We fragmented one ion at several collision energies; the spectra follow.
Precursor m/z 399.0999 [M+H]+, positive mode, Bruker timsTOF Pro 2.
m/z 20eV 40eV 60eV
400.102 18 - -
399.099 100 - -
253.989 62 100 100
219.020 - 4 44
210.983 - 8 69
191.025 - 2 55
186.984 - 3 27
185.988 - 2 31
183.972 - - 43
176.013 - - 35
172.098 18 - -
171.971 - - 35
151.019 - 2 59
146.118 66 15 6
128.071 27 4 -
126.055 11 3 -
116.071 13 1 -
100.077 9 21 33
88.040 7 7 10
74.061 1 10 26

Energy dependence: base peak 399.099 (C17H21Cl2N4O3+) at low CE -> 253.989 (C10H6Cl2N3O+) at high CE.
FRAGMENTS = 253.989 C10H6Cl2N3O+, 210.983 C9H5Cl2N2+, 172.098 C8H14NO3+, 146.118 C7H16NO2+, 128.071 C6H10NO2+, 126.055 C6H8NO2+, 116.071 C5H10NO2+, 100.077 C5H10NO+
FORMULA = C17H20Cl2N4O3
SMILES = CCOCC1CN(C(=O)Nc2ccn(-c3ccc(Cl)cc3Cl)n2)CCO1
NAME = N-[1-(2,4-dichlorophenyl)-1H-pyrazol-3-yl]-2-(ethoxymethyl)morpholine-4-carboxamide
